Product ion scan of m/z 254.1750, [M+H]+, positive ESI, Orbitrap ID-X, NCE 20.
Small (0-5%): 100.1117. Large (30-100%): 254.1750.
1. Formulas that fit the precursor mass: C14H23NO3 (-0.3 ppm), C12H25F2NS (+0.6 ppm), C8H24N5O2P (+3.8 ppm), C11H24FNO4 (-4.8 ppm); 6 CHNOPSFCl formulas within 5 ppm
2. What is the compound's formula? C14H23NO3
3. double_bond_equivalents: 4
4. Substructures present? carboxylic acid; amide; pyrrolidine
5. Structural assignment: C1CC(C(=O)O)CCC1C(=O)N1CC(C)CC1C
